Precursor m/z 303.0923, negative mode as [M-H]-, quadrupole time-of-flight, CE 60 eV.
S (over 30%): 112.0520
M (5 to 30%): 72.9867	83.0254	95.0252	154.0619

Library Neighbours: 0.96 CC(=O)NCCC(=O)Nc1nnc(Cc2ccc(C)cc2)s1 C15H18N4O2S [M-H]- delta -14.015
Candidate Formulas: C14H16N4O2S (+0.6 ppm), C8H19Cl2FN6O (+4.7 ppm), C12H21N2O3PS (-4.8 ppm), C10H16N4O7 (-7.6 ppm); 51 CHNOPSFCl formulas within 10 ppm
Formula: C14H16N4O2S
Fragments: 95.0252 C4H3N2O-; 83.0254 C3H3N2O-
Rdbe: 9
Smiles: CC(=O)NCCC(=O)Nc1nnc(Cc2ccccc2)s1
